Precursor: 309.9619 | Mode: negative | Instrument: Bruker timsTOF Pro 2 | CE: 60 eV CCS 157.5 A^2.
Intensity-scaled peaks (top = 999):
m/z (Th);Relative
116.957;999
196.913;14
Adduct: [M-H]-
Candidate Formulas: C9H10ClNO5S2 (+0.9 ppm), C8H10NO6PS2 (+1.5 ppm), C10H2F5NO3S (+5.2 ppm), C16H3F2NS2 (+5.4 ppm), C6H9F3NO4PS2 (+9.3 ppm); 59 CHNOPSFCl formulas within 10 ppm
Formula: C9H10ClNO5S2
Precursor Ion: C9H9ClNO5S2-
Fragments: 116.957 C4H2ClS-
Smiles: C1(C(=O)O)COCCN1S(=O)(=O)c1sccc1Cl
